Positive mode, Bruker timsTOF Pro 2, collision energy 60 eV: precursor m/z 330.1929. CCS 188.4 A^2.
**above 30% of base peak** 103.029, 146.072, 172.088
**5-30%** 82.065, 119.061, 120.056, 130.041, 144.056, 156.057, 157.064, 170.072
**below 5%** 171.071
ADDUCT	[M+H]+
NEUTRAL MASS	329.1852
PRECURSOR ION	C17H24N5O2+
FRAGMENTS	172.088 C10H10N3+; 146.072 C8H8N3+; 144.056 C8H6N3+; 130.041 C7H4N3+; 120.056 C6H6N3+; 119.061 C7H7N2+; 103.029 C6H3N2+; 82.065 C5H8N+
FORMULA	C17H23N5O2
RDBE	9
GROUPS	amide; tertiary amine; aniline nitrogen; nitrile; pyridine; piperazine; morpholine
SMILES	N#Cc1ccnc(N2CCN(CCC(=O)N3CCOCC3)CC2)c1
